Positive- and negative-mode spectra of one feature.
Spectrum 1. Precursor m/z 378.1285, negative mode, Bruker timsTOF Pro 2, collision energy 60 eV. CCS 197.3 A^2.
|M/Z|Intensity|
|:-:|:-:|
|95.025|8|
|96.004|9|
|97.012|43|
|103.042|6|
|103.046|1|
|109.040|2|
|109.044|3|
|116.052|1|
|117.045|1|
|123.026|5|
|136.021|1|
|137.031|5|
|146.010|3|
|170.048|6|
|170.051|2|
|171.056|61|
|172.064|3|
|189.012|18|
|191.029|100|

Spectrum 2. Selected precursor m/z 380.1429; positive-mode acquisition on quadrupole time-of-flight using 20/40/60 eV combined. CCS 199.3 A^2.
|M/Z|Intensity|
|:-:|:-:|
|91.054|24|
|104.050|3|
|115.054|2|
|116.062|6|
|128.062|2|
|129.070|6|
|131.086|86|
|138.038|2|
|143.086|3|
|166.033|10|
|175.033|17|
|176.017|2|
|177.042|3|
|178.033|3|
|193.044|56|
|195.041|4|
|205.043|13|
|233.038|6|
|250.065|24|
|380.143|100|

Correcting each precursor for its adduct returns 379.1358 from 378.1285 as [M-H]-; 379.1356 from 380.1429 as [M+H]+.
Question: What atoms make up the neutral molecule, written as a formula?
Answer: C21H21N3O2S
Question: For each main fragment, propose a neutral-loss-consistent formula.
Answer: from the [M-H]- precursor, 191.029 C9H7N2OS-, 189.012 C9H5N2OS-, 103.042 C7H5N-
Question: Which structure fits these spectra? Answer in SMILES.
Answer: O=C(COc1ncnc2sc3c(c12)CCC3)NC1CCCc2ccccc21
